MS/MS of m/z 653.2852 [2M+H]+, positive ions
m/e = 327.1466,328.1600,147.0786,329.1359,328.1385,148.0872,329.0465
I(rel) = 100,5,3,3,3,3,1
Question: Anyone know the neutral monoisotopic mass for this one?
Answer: 326.1379
Question: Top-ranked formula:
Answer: C17H18N4O3
Question: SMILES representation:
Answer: c1(=O)[nH]c(=O)n(CCNC(=O)c2ccc(C(C)C)cc2)cc1C#N
Question: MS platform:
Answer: Bruker timsTOF Pro 2
Question: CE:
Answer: 20 eV
Question: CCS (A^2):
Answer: 244.0
